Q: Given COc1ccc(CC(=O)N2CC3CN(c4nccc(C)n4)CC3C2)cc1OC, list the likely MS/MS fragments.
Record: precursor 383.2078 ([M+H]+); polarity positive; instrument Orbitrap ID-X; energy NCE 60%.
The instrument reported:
minor [up to 5%]: 107.0491, 176.1183, 203.1293. intermediate [5 to 30%]: 44.0495, 95.0603, 96.0807, 122.0712, 136.0870, 160.0869, 162.1027. dominant [over 30%]: 151.0753, 205.1449.
